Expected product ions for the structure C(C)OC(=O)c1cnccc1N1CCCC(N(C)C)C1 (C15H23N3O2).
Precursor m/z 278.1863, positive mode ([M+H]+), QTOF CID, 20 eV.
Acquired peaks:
- s (30-100%): 233.129, 278.187
- m (5-30%): 179.082, 187.087
- w (0-5%): 133.041, 205.097
